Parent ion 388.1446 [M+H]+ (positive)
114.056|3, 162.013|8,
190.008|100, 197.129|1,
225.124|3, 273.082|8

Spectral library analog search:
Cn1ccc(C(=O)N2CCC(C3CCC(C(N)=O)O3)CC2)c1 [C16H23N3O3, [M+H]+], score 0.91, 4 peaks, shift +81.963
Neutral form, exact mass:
387.1365
Possible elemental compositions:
C18H21N5O3S (+2.1 ppm), C13H27FN3O5PS (-5.1 ppm), C11H21F3N7O3P (-5.8 ppm), C20H22ClN3O3 (+6.1 ppm), C22H23ClFNO2 (-7.3 ppm); 111 CHNOPSFCl formulas within 10 ppm
Elemental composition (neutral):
C18H21N5O3S
For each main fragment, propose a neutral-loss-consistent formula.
273.082 C13H13N4OS+; 225.124 C11H17N2O3+; 190.008 C8H4N3OS+; 162.013 C7H4N3S+
Candidate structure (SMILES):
O=C(C1CCCCN1C(=O)c1cnc(-c2ncccn2)s1)N1CCOCC1
Instrument:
Bruker timsTOF Pro 2
Collision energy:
40 eV
CCS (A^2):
194.6
